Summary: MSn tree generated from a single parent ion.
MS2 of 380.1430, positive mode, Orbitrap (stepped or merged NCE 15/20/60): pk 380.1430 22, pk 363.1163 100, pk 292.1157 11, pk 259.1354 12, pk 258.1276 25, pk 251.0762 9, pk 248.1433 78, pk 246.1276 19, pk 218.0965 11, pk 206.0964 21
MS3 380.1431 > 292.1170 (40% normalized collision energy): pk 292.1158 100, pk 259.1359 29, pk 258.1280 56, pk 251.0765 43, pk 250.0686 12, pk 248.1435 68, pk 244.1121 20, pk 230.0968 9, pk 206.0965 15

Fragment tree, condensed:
C21H22N3O2S+ -(C2H4N2O2)-> C19H18NS+
1. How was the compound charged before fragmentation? [M+H]+
2. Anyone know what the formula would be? C21H21N3O2S
3. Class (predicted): Organoheterocyclic compounds > Piperidines > Phenylpiperidines
4. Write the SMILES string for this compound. NC1CCCN(c2c(C=C3SC(=O)NC3=O)cccc2-c2ccccc2)C1
